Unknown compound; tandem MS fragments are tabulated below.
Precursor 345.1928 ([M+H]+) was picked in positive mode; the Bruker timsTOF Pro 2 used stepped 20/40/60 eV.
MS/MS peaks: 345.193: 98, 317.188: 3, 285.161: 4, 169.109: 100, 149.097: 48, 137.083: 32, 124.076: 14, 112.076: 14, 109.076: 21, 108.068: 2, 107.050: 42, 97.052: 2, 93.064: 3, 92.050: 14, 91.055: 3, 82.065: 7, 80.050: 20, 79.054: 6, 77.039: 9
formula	C18H24N4O3
smiles	CCCOc1cccc(CC(=O)N2CC(OC)C(c3c[nH]nn3)C2)c1
